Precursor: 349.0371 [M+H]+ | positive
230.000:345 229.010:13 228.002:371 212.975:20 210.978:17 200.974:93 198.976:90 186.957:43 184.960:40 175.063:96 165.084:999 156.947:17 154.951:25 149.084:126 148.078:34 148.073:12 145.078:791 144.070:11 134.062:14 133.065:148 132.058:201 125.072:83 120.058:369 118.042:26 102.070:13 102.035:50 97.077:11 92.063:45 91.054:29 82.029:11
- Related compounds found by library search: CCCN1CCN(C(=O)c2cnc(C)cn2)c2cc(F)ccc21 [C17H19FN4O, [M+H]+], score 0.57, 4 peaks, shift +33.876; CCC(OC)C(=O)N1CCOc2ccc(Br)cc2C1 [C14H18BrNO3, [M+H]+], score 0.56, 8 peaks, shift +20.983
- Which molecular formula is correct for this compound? C13H15BrF2N2O2
- Functional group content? urea, benzene ring, aryl bromide
- Assigned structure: CC(F)(F)CNC(=O)N1CCOc2cc(Br)ccc2C1
- Instrument: Bruker timsTOF Pro 2
- Which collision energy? 40 eV
- Collision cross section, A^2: 164.9
